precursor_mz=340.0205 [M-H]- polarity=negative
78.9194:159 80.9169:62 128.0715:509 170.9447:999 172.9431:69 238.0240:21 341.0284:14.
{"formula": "C14H16BrNO4", "fragments": "170.9447 C6H4BrO-, 128.0715 C6H10NO2-, 78.9194 Br-", "rdbe": "7", "smiles": "O=C(O)C1CCN(C(=O)COc2ccc(Br)cc2)CC1", "instrument": "Bruker timsTOF Pro 2", "collision_energy": "40 eV", "ccs": "177.1"}
